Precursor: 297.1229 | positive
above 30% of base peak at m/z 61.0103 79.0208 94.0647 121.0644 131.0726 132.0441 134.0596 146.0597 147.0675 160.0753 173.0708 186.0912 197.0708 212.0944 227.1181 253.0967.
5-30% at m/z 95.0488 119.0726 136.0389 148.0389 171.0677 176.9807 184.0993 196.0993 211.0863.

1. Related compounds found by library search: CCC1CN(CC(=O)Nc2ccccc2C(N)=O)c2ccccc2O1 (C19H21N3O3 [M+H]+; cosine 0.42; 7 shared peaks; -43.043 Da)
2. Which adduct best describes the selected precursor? [M+H]+
3. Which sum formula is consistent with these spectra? C17H16N2O3
4. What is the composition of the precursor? C17H17N2O3+
5. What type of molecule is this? Azoles / Pyrazoles
6. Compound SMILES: n1[nH]c(C)c(-c2ccc(OC)cc2)c1-c1ccc(O)cc1O
7. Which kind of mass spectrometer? Orbitrap ID-X
8. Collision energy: NCE 60
